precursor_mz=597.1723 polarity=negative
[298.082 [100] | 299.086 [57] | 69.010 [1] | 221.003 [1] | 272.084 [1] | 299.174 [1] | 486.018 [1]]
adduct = [2M-H]-
formula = C15H13N3O4
fragments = 298.082 C15H12N3O4-
smiles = O=C(Nc1ccc(O)c([N+](=O)[O-])c1)C1CC1c1cccnc1
instrument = Bruker timsTOF Pro 2
collision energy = 40 eV
ccs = 234.8
